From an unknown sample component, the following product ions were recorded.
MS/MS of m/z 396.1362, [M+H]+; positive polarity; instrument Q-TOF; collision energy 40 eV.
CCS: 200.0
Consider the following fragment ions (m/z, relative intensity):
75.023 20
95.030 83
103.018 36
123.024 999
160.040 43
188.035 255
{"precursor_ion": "C21H19FN3O4+", "fragments": "160.040 C9H6NO2+, 123.024 C7H4FO+, 103.018 C7H3O+, 95.030 C6H4F+", "formula": "C21H18FN3O4", "rdbe": "14", "smiles": "CN1C(=O)c2ccc(C(=O)N3CCN(C(=O)c4ccccc4F)CC3)cc2C1=O", "name": "5-[4-(2-fluorobenzoyl)piperazine-1-carbonyl]-2-methyl-2,3-dihydro-1H-isoindole-1,3-dione"}
